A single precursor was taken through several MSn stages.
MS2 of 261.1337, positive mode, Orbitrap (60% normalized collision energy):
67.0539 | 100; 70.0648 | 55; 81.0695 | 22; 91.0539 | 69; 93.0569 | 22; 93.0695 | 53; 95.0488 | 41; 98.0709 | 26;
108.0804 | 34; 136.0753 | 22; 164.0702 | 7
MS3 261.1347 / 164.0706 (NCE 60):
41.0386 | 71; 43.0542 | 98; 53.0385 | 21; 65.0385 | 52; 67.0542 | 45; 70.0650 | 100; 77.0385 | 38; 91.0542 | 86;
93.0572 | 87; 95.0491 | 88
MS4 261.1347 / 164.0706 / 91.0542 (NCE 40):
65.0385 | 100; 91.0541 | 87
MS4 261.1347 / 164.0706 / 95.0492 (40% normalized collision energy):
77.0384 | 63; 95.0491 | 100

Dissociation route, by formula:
C13H17N4O2+, minus C4H7N3 gives C9H10NO2+
{"adduct": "[M+H]+", "formula": "C13H16N4O2", "smiles": "CC(C)c1cc(C(=O)Nc2ccnn2C)cc(=O)[nH]1"}
